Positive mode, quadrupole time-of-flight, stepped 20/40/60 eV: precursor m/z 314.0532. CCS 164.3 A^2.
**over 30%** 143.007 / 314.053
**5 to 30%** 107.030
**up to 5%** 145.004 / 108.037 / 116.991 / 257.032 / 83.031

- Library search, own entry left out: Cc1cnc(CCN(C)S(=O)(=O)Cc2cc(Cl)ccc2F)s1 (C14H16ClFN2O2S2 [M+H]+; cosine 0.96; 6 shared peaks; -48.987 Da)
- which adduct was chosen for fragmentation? [M+H]+
- Best-fit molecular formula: C13H13ClFN3OS
- Contained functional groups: amide; benzene ring; aryl fluoride; aryl chloride
- Translate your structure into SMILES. CCc1nnsc1C(=O)N(C)Cc1c(F)cccc1Cl
